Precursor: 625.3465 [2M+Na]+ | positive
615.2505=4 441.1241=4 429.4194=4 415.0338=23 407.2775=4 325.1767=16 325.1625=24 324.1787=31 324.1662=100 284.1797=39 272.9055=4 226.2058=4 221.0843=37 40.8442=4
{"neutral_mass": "301.1790", "formula": "C17H23N3O2", "instrument": "Bruker timsTOF Pro 2", "collision_energy": "40 eV", "ccs": "231.6"}
